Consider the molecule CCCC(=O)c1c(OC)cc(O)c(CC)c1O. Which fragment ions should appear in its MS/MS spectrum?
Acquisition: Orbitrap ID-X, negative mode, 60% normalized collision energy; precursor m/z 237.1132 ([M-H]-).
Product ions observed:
Product m/z:
93.0344 109.0293 137.0242 163.0035 165.0191 179.0710 189.0553 207.0655
Relative:
0.08 0.15 0.93 0.33 0.15 0.10 0.17 1.00
label:
[C6H5O-] [C6H5O2-] [C7H5O3-] - [C8H5O4-] [C10H11O3-] [C11H9O3-] [C11H11O4-]
